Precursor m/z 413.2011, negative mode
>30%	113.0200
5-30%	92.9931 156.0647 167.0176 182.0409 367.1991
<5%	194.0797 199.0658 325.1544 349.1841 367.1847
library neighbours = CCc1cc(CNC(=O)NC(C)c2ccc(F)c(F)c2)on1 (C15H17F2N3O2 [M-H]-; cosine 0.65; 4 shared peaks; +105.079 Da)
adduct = [M+HCOO]-
candidate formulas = C18H26F2N4O2 (+1.4 ppm), C18H34F2OS2 (+2.7 ppm), C13H29FN6O3S (+6.3 ppm); 48 CHNOPSFCl formulas within 10 ppm
formula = C18H26F2N4O2
fragments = 156.0647 C8H8F2N-, 113.0200 C6H3F2-
smiles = c1cc(C(C)NC(=O)NC2CCN(CC(=O)N(C)C)CC2)cc(F)c1F
instrument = Bruker timsTOF Pro 2
collision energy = 40 eV
ccs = 218.6
